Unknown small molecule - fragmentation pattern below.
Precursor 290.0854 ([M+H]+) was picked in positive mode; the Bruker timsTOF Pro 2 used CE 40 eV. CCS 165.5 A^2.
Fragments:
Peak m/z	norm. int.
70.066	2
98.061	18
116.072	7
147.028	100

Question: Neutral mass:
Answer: 289.0773
Question: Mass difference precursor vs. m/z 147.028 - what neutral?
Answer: C6H9NO3
Question: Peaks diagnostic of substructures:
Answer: 70.066 = pyrrolinium (proline/pyrrolidine immonium)
Question: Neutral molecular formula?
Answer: C15H15NO3S
Question: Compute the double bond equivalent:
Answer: 9
Question: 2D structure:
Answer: c1cccc2scc(CC(=O)N3CCC(C(=O)O)C3)c12
Question: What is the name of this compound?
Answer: 1-[2-(1-benzothiophen-3-yl)acetyl]pyrrolidine-3-carboxylic acid
